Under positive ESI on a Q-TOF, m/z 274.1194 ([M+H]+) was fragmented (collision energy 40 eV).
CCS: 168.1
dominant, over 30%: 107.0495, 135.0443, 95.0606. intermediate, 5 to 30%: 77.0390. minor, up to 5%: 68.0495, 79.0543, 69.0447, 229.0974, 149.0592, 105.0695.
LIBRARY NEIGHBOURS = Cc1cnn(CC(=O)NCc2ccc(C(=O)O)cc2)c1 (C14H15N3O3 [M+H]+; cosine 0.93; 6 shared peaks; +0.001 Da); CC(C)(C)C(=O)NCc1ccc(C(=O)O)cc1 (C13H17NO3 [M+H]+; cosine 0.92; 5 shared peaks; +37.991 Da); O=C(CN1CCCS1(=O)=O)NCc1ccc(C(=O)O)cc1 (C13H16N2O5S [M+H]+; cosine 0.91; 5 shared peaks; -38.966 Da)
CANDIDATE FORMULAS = C6H17ClFN7O2 (+1.8 ppm), C14H15N3O3 (+2.9 ppm), C12H20NO4P (-3.2 ppm), C14H15F4N (-7.1 ppm), C14H18ClF2N (+9.3 ppm); 24 CHNOPSFCl formulas within 10 ppm
FORMULA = C14H15N3O3
FRAGMENTS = 135.0443 C8H7O2+; 107.0495 C7H7O+; 95.0606 C5H7N2+; 77.0390 C6H5+; 68.0495 C4H6N+
DIAGNOSTIC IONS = 77.0390 = phenyl
SMILES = CC(C(=O)NCc1ccc(C(=O)O)cc1)n1cccn1
NAME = 4-{[2-(1H-pyrazol-1-yl)propanamido]methyl}benzoic acid
